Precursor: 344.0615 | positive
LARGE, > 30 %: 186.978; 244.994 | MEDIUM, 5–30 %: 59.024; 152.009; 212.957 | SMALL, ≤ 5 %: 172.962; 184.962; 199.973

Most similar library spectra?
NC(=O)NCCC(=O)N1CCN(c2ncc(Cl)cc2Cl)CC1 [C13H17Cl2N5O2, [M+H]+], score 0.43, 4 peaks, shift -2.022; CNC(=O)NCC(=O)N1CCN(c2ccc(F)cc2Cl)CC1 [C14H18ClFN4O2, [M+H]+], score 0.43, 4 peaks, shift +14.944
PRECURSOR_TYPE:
[M+H]+
Exact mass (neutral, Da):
343.0558
Formula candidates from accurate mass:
C7H18Cl2F2N5O2P (-0.3 ppm), C11H15F2NO7S (+1.4 ppm), C10H11ClFN9S (+3.4 ppm), C14H15ClFN3O2S (-4.5 ppm), C8H13F4NO9 (+4.6 ppm); 48 CHNOPSFCl formulas within 5 ppm
Molecular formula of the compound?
C14H15ClFN3O2S
Precursor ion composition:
C14H16ClFN3O2S+
Which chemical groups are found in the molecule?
amide, urea, benzene ring, thiophene, aryl fluoride, aryl chloride
Give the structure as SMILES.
CCCCNC(=O)NNC(=O)c1sc2cc(F)ccc2c1Cl
Name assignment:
N-butyl-2-[(3-chloro-6-fluoro-1-benzothien-2-yl)carbonyl]hydrazinecarboxamide
MS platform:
Orbitrap ID-X
CE:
stepped or merged NCE 20/30/60
